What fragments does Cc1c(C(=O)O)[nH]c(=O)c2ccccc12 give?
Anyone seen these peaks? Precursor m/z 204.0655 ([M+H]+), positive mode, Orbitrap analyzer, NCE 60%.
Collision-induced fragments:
Tall (over 30%): 130.0650 [C9H8N+], 130.0287, 103.0540
Medium (5 to 30%): 158.0601 [C10H8NO+], 140.0494 [C10H6N+], 131.0490, 130.0399, 120.0443, 116.0493 [C8H6N+], 95.0489, 55.0176
Short (up to 5%): 128.0493 [C9H6N+], 115.0540, 104.0492
